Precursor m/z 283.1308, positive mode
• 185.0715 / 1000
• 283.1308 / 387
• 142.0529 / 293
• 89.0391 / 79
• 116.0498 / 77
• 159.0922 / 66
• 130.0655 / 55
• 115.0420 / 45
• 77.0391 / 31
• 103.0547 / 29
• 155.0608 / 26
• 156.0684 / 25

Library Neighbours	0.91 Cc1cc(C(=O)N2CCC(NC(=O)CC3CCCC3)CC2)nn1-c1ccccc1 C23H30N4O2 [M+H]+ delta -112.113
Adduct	[M+H]+
Neutral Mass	282.1229
Formula	C14H14N6O
Precursor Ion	C14H15N6O+
Fragments	185.0715 C11H9N2O+, 159.0922 C10H11N2+, 142.0529 C9H6N2+
Diagnostic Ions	77.0391 = phenyl
Smiles	c1(C(=O)Nc2nncn2C)cc(C)n(-c2ccccc2)n1
Instrument	Bruker timsTOF Pro 2
Collision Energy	stepped 20/40/60 eV
Ccs	168.2
